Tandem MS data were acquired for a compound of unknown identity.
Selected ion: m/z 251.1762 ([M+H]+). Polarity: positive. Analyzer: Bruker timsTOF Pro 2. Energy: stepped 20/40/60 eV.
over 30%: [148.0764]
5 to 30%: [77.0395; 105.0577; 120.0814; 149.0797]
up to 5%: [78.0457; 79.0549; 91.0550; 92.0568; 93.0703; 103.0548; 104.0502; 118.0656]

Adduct [M+H]+ -> M = 251.1762 - 1.0073 = 250.1689 Da
Neutral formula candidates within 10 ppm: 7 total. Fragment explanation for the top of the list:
C7H22N8S +0.4 ppm, 0%
C14H22N2O2 +3.2 ppm, 88%
C12H27O3P -3.4 ppm, 0%
C13H27ClO2 -4.1 ppm, 0%
C7H19FN8O +9.3 ppm, 80%
Going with C14H22N2O2 here - most fragments fit it, +3.2 ppm off, RDBE 5.
Which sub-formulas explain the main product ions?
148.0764 C9H10NO+, loss of C5H13NO
120.0814 C8H10N+, loss of C6H13NO2
105.0577 C7H7N+, loss of C7H16NO2
91.0550 C7H7+, loss of C7H16N2O2
77.0395 C6H5+, loss of C8H18N2O2; phenyl
Observed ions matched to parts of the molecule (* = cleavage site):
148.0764 *C(=O)c1ccc(N(C)C)cc1
120.0814 *c1ccc(N(C)C)cc1
77.0395 *c1ccc(*)cc1
Conclusion: 4-(dimethylamino)-N-[(2S)-1-hydroxy-3-methylbutan-2-yl]benzamide, C14H22N2O2, C(CO)(NC(=O)c1ccc(N(C)C)cc1)C(C)C.
